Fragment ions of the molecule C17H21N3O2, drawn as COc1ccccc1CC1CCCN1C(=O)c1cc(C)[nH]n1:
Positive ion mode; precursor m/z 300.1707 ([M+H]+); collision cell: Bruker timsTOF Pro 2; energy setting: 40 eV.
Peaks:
192.139	2	C12H18NO+
175.113	3	C12H15O+
121.065	22	C8H9O+
109.040	100	C5H5N2O+
93.070	4	C7H9+
91.055	21	C7H7+
CCS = 167.6
